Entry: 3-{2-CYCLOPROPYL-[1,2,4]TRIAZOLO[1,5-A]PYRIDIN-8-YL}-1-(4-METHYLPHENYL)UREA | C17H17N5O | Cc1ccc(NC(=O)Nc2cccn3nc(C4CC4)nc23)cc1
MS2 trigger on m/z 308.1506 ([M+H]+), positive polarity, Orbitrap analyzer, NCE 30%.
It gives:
mz: [108.081, 175.098, 201.077, 290.140, 308.151]
h: [7, 34, 100, 3, 20]
ion: ["C7H10N+", "C9H11N4+", "C10H9N4O+", "C17H16N5+", "C17H18N5O+"]
